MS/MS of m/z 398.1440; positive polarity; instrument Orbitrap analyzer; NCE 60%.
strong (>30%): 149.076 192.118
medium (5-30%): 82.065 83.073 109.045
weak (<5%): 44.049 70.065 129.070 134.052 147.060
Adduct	[M+H]+
Neutral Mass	397.1373
Precursor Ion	C20H21FN5OS+
Fragments	192.118 C12H15FN+; 149.076 C10H10F+; 83.073 C5H9N+
Diagnostic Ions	109.045 = fluorobenzyl
Formula	C20H20FN5OS
Rdbe	13
Groups	tertiary amine; benzene ring; pyrrolidine; thiophene; pyrimidine; aryl fluoride
Smiles	Cn1c(=O)c2sccc2n2c(CN3CCC(Cc4ccc(F)cc4)C3)nnc12
